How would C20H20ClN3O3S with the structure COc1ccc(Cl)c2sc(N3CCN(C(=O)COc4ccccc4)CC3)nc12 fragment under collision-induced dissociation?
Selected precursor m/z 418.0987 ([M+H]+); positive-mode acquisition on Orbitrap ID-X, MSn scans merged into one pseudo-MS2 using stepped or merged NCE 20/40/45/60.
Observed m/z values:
**MEDIUM, 5-30%** 51.023; 77.038; 79.054; 82.065; 95.049; 183.998; 184.970; 213.001; 215.004; 224.989; 225.996; 284.062
**LARGE, 30-100%** 107.049; 211.009; 211.981; 227.004; 239.004; 240.012; 241.020; 418.099
